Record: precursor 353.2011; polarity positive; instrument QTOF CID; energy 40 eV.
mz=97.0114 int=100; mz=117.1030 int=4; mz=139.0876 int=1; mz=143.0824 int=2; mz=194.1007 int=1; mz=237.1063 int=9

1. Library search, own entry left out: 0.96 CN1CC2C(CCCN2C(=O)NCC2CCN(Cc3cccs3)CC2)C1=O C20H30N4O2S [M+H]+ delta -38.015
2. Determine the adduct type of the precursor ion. [M+H]+
3. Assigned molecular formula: C17H28N4O2S
4. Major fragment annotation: 237.1063 C12H17N2OS+, 117.1030 C5H13N2O+, 97.0114 C5H5S+
5. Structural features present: amide, tertiary amine, urea, piperidine, thiophene
6. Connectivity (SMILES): CC(NC(=O)NCC1CCN(Cc2cccs2)CC1)C(=O)N(C)C
